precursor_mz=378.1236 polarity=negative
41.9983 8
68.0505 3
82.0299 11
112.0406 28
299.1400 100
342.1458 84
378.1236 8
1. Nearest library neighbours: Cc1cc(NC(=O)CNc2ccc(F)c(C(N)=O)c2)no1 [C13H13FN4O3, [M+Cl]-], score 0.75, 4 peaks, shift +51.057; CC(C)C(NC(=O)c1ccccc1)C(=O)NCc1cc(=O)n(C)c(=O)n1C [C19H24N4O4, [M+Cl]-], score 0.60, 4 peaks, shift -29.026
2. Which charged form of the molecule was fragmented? [M+Cl]-
3. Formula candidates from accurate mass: C18H27ClFNS (+1.5 ppm), C18H21N3O4 (+2.9 ppm), C9H26N7O3PS (-3.9 ppm), C10H25N5O6S (+4.8 ppm); 24 CHNOPSFCl formulas within 5 ppm
4. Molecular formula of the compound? C18H21N3O4
5. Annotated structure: O=C(NCc1cn(CCO)c(=O)[nH]c1=O)c1ccc2c(c1)CCCC2
6. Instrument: Orbitrap ID-X, MSn scans merged into one pseudo-MS2
7. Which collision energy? merged NCE 15/20/40/60
